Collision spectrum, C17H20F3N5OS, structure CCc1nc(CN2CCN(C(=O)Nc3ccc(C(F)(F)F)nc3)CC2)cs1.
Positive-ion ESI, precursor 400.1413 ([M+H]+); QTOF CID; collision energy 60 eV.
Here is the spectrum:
<moz>189.0274 169.0212 128.0329 126.0377 119.0242 85.0760 72.9908 70.9947</moz>
<intensity>11 53 5 100 3 3 3 50</intensity>
<assignment>"C7H4F3N2O+" "C7H3F2N2O+" "" "C6H8NS+" "C6H3N2O+" "C4H9N2+" "" ""</assignment>
CCS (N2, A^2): 189.4
